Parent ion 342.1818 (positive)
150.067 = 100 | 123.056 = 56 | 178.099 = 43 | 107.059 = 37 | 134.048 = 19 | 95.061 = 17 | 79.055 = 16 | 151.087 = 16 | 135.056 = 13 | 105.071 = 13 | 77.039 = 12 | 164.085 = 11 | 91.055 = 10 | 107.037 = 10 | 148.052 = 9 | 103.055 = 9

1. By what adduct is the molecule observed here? [M+H]+
2. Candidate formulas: C13H29Cl2N5O (-1.2 ppm), C19H23N3O3 (+1.7 ppm), C14H23F4N3O2 (+5.5 ppm); 40 CHNOPSFCl formulas within 10 ppm
3. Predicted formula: C19H23N3O3
4. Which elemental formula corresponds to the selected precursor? C19H24N3O3+
5. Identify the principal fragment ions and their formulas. 178.099 C9H12N3O+; 150.067 C7H8N3O+; 123.056 C6H7N2O+
6. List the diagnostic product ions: 91.055 = benzyl/tropylium; 77.039 = phenyl
7. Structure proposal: CCc1ccc(OCC(=O)N2CCc3c(ncn(CC)c3=O)C2)cc1
8. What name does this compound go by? 3-ethyl-7-[2-(4-ethylphenoxy)acetyl]-3H,4H,5H,6H,7H,8H-pyrido[3,4-d]pyrimidin-4-one
9. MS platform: Bruker timsTOF Pro 2
10. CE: 60 eV
11. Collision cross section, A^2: 191.6
